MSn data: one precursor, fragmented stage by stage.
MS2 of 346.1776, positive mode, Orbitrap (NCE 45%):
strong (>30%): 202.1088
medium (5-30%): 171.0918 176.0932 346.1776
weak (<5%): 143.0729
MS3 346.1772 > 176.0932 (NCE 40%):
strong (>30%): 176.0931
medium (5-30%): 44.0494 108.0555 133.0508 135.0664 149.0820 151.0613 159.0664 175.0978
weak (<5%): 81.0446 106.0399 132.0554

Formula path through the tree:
C19H20N7+ -(C11H10N2)-> C8H10N5+
1. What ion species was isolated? [M+H]+
2. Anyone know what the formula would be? C19H19N7
3. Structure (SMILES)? Cn1cnc2ncnc(N3CCN(c4ccnc5ccccc45)CC3)c21
